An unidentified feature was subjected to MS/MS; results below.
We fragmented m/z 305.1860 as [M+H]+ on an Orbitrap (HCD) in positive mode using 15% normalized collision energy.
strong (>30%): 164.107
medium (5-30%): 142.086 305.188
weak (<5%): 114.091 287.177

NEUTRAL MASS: 304.1787
PRECURSOR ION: C17H25N2O3+
FRAGMENTS: 164.107 C10H14NO+, 142.086 C7H12NO2+
FORMULA: C17H24N2O3
RDBE: 7
GROUPS: amide; benzene ring; morpholine
SMILES: CC(C)(C)C(=O)NCC(=O)N1CCOC(c2ccccc2)C1
